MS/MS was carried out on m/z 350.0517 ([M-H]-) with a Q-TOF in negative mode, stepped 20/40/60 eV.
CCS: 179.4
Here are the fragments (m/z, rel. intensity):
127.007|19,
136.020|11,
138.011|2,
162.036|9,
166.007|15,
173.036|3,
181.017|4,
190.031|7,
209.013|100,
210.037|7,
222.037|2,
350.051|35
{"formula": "C16H12ClF2N3O2", "rdbe": "11", "groups": "amide; lactam; benzene ring; pyridine; aryl fluoride; aryl chloride", "smiles": "O=C(Nc1ccc(Cl)cn1)C1CC(=O)N(c2ccc(F)cc2F)C1"}
